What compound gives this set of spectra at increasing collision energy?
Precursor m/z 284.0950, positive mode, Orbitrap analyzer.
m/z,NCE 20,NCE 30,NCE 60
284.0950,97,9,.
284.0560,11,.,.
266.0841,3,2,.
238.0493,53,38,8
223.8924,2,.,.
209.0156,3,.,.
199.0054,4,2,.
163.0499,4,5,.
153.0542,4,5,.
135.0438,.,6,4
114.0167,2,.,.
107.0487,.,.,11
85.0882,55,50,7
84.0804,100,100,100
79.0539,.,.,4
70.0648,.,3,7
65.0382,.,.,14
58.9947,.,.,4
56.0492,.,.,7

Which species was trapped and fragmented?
[M+H]+
What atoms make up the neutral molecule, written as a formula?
C13H17NO4S
Structure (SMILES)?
Cc1ccc(C(=O)O)cc1S(=O)(=O)N1CCCCC1
